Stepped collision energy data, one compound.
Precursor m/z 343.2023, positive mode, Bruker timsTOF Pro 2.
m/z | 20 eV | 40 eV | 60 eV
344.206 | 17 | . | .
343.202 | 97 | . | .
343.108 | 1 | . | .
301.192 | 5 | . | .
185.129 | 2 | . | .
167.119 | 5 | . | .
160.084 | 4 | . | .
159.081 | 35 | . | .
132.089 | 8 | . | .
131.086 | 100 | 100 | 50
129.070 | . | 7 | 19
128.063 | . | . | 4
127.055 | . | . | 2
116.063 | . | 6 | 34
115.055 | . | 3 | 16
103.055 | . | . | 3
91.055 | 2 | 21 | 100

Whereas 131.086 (C10H11+) is the most intense fragment under gentle conditions, 91.055 (C7H7+) prevails under harsh ones.
Ion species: [M+H]+
Deduce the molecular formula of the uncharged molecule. C20H26N2O3
Connectivity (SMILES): CC(=O)N1CCOC2CCN(C(=O)C3(c4ccccc4C)CC3)CC21
